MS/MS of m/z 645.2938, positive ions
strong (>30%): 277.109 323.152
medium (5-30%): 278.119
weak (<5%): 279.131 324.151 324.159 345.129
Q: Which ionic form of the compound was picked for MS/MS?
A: [2M+H]+
Q: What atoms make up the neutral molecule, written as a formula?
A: C18H18N4O2
Q: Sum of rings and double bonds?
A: 12
Q: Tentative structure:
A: CCOCc1cccc(NC(=O)c2ncn(-c3ccccc3)n2)c1
Q: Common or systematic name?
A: N-[3-(ethoxymethyl)phenyl]-1-phenyl-1H-1,2,4-triazole-3-carboxamide
Q: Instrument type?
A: Bruker timsTOF Pro 2
Q: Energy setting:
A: 20 eV
Q: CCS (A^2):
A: 257.5
